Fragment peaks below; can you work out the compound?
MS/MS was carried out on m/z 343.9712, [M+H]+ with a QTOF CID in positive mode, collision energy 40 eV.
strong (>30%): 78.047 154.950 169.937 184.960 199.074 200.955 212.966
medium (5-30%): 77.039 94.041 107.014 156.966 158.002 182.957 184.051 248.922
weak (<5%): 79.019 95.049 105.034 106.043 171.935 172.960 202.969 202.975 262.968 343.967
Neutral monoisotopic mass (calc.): 342.9626
What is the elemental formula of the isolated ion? C11H11BrN3O3S+
Base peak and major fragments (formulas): 184.960 C7H6BrO+, 158.002 C4H4N3O2S+, 156.966 C6H6Br+, 154.950 C6H4Br+, 78.047 C6H6+
Calculated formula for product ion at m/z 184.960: C7H6BrO+
What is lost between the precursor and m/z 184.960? C4H5N3O2S
Characteristic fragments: 77.039 = phenyl
What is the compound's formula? C11H10BrN3O3S
Calculate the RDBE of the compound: 8
Identify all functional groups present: methoxy, aniline nitrogen, sulfonamide, benzene ring, pyrimidine, aryl bromide
Deduced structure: COc1ccc(S(=O)(=O)Nc2ncccn2)cc1Br
